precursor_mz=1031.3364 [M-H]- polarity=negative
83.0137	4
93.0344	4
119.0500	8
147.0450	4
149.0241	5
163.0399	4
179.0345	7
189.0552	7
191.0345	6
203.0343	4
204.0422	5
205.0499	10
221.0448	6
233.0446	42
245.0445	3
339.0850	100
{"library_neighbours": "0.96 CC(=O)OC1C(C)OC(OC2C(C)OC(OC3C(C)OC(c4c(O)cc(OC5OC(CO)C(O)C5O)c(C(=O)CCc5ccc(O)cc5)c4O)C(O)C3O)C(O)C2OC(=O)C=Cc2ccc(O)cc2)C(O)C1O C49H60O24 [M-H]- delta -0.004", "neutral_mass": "1032.3475", "formula": "C49H60O24", "precursor_ion": "C49H59O24-", "diagnostic_ions": "163.0399 = coumarate", "class": "Flavonoids / Flavonoid glycosides", "smiles": "CC(=O)OC1C(OC2C(C)OC(Oc3cc(O)c(C4OCC(O)C(O)C4OC4OC(C)C(O)C(O)C4O)c(O)c3C(=O)CCc3ccc(O)cc3)C(OC(=O)C=Cc3ccc(O)cc3)C2O)OC(C)C(O)C1O", "instrument": "Orbitrap ID-X, MSn scans merged into one pseudo-MS2", "collision_energy": "stepped or merged NCE 20/30/40/60"}
